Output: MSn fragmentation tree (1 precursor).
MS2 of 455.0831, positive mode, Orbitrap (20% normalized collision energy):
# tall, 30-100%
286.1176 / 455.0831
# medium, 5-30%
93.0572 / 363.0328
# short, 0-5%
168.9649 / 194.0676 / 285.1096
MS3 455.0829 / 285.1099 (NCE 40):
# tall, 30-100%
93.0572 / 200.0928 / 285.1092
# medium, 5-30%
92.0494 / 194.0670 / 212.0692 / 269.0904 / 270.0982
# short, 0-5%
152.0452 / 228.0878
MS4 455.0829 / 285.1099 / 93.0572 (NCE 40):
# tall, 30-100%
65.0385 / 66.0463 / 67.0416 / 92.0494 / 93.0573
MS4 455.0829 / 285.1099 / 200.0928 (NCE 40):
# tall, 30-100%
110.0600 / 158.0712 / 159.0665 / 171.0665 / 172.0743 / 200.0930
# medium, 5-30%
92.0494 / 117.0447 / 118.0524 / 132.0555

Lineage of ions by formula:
C20H20BrN6O2+, minus C7H7Br gives C13H13N6O2+, minus C7H6N5O2 gives C6H7N+
{"adduct": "[M+H]+", "formula": "C20H19BrN6O2", "smiles": "Cn1c(=O)c2c(nc(NCc3cccnc3)n2Cc2cccc(Br)c2)n(C)c1=O"}
